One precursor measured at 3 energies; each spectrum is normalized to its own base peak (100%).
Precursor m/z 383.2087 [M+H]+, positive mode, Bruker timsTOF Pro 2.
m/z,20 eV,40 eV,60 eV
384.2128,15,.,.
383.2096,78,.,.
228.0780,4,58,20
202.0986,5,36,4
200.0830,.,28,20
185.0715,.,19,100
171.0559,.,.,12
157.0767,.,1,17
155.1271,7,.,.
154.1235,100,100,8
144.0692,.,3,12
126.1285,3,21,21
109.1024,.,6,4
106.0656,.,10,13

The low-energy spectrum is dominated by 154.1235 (C9H16NO+), the high-energy spectrum by 185.0715 (C11H9N2O+).
1. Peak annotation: 228.0780 C12H10N3O2+, 202.0986 C11H12N3O+, 200.0830 C11H10N3O+, 185.0715 C11H9N2O+, 171.0559 C10H7N2O+, 157.0767 C10H9N2+, 154.1235 C9H16NO+, 144.0692 C9H8N2+
2. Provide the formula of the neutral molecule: C21H26N4O3
3. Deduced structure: Cc1cc(Oc2ncccn2)ccc1NC(=O)C(=O)N1CC(C)CCCC1C
4. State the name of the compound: 2-(2,6-dimethylazepan-1-yl)-N-[2-methyl-4-(pyrimidin-2-yloxy)phenyl]-2-oxoacetamide
